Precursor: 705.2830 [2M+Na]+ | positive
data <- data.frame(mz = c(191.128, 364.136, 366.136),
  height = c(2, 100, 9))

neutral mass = 341.1461
formula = C17H24FNO3S
instrument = Bruker timsTOF Pro 2
collision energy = 40 eV
ccs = 264.6
